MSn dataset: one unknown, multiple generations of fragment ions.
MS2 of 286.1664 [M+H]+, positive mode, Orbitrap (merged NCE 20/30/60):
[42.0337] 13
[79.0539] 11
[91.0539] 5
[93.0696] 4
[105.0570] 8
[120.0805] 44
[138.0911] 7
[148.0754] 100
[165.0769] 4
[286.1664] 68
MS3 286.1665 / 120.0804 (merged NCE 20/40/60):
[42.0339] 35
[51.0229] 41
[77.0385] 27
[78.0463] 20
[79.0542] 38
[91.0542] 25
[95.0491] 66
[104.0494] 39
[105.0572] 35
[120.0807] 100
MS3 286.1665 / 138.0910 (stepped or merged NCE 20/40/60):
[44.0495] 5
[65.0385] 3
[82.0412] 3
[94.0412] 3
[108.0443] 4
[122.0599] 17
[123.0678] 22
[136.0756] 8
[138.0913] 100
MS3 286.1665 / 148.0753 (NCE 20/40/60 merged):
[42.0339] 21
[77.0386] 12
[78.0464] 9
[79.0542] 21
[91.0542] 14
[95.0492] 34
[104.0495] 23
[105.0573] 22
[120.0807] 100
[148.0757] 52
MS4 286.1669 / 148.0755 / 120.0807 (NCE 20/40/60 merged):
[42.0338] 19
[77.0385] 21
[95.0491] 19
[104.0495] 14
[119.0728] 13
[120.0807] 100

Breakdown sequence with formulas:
C15H20N5O+, minus C7H10N4O gives C8H10N+
C15H20N5O+, minus C6H10N4 gives C9H10NO+, minus CO gives C8H10N+
1. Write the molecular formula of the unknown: C15H19N5O
2. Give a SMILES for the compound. Cc1nnc(NC(=O)c2cccc(N(C)C)c2)n1C1CC1
